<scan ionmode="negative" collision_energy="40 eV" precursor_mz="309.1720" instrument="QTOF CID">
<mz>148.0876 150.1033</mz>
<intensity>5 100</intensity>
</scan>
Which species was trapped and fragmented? [M-H]-
Proposed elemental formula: C18H22N4O
Which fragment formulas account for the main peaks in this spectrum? 150.1033 C8H12N3-, 148.0876 C8H10N3-
Structural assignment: O=C(NC1CCc2ccccc21)N1CCCCC1c1ncc[nH]1
Can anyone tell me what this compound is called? N-(2,3-dihydro-1H-inden-1-yl)-2-(1H-imidazol-2-yl)piperidine-1-carboxamide
